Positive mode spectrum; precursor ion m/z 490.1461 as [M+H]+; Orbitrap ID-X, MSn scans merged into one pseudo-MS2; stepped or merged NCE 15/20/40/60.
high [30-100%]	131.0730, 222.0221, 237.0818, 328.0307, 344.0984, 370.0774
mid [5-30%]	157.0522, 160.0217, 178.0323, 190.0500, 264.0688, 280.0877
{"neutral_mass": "489.1392", "formula": "C23H27N3O5S2", "precursor_ion": "C23H28N3O5S2+", "smiles": "CCCS(=O)(=O)c1c(S(=O)(=O)CCC)c2c(C)cccn2c1C(=O)NN=Cc1ccccc1"}
